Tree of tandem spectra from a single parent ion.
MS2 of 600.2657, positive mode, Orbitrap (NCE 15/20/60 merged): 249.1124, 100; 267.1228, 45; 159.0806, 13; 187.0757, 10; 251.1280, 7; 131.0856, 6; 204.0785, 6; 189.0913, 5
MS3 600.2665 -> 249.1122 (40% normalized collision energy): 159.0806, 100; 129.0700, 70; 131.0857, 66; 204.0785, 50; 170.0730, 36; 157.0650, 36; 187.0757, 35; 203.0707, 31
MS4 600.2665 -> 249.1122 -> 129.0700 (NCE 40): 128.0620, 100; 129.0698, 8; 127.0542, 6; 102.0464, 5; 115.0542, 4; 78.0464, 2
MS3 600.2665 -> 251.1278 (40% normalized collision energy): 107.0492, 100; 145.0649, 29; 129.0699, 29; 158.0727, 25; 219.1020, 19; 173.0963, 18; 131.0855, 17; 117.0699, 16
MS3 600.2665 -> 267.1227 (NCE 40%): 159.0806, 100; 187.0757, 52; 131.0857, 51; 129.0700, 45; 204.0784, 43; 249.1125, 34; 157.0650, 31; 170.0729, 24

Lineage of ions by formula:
C28H42NO13+ -(C14H25NO9)-> C14H17O4+
C28H42NO13+ -(C14H23NO9)-> C14H19O4+
C28H42NO13+ -(C14H23NO8)-> C14H19O5+
1. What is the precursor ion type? [M+NH4]+
2. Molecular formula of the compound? C28H38O13
3. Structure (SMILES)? COc1cc(C2c3c(cc(OC)c(O)c3OC)CC(COC3OC(CO)C(O)C(O)C3O)C2CO)cc(OC)c1O
